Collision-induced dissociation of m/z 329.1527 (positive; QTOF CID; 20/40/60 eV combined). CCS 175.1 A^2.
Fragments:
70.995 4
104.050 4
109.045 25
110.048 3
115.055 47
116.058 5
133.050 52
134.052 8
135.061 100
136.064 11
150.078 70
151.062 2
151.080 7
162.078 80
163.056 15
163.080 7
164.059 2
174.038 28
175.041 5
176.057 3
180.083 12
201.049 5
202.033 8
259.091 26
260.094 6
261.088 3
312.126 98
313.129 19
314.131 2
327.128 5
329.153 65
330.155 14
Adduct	[M+H]+
Neutral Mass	328.1448
Formula	C16H17FN6O
Fragments	312.126 C16H15FN5O+, 135.061 C9H8F+, 133.050 C6H5N4+, 115.055 C9H7+, 109.045 C7H6F+
Diagnostic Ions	109.045 = fluorobenzyl
Groups	amide; benzene ring; pyrazole; pyrimidine; aryl fluoride
Smiles	Cn1ncc2c(NCC(Cc3ccc(F)cc3)C(N)=O)ncnc21
